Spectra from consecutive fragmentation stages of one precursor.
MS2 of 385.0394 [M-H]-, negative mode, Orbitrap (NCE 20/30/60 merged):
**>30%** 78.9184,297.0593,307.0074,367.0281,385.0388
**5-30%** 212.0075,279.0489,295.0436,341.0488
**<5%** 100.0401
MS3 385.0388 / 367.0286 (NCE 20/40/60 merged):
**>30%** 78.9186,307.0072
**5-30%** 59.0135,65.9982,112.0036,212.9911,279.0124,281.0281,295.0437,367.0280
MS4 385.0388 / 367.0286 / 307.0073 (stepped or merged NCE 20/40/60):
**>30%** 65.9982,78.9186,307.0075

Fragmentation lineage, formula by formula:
C15H18BrN2O5-, minus H2O gives C15H16BrN2O4-, minus C2H4O2 gives C13H12BrN2O2-
FORMULA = C15H19BrN2O5
CLASS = Amino acids, peptides, and analogues
NAME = Mebrofenin
SMILES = OC(=O)CN(CC(=O)O)CC(=O)Nc1c(C)cc(C)c(Br)c1C
